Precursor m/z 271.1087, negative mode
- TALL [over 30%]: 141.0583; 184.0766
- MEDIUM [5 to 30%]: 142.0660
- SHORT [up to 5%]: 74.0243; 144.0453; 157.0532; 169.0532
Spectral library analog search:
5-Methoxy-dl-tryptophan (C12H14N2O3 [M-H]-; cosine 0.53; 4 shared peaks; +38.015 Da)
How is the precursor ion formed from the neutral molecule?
[M-H]-
Monoisotopic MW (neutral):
272.1161
Molecular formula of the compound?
C15H16N2O3
Canonical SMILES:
CC(=O)c1ccc2cc(NCC(N)C(=O)O)ccc2c1
Name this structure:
L-ANAP
Instrument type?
Orbitrap ID-X
Which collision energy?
NCE 60
